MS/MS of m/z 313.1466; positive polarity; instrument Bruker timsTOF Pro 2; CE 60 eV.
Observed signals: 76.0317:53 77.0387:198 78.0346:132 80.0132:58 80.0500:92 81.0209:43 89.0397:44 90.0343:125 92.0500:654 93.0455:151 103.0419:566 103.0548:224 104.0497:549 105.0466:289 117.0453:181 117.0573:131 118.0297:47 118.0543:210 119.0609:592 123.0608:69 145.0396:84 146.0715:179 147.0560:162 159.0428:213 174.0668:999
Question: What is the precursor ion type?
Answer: [M+H]+
Question: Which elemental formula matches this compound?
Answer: C17H17FN4O
Question: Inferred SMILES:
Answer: Cn1ncc(C(=O)NCCc2ccccc2F)c1-n1cccc1
Question: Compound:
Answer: N-[2-(2-fluorophenyl)ethyl]-1-methyl-5-(1H-pyrrol-1-yl)-1H-pyrazole-4-carboxamide
